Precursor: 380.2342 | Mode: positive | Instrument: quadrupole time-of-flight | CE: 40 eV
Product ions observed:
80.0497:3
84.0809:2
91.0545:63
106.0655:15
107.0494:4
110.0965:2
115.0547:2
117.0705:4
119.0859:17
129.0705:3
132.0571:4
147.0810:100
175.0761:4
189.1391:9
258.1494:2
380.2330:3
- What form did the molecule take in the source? [M+H]+
- Which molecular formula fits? C23H29N3O2
- Structure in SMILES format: COc1ccccc1C1(C(=O)NC2CCN(C(C)c3ccncc3)CC2)CC1
